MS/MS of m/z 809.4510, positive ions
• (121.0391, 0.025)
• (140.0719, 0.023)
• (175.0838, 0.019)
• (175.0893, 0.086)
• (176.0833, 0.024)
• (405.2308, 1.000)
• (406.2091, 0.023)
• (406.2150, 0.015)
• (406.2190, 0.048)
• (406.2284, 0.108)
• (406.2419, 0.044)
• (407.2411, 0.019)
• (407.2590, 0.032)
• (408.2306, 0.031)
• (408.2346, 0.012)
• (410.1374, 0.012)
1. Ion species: [2M+H]+
2. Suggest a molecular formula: C24H28N4O2
3. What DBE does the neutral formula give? 13
4. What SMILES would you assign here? COc1ccc2[nH]cc(C3CCN(C(=O)c4ccc(NCC5CC5)nc4)CC3)c2c1
5. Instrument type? Bruker timsTOF Pro 2
6. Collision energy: 40 eV
7. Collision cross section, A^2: 285.5
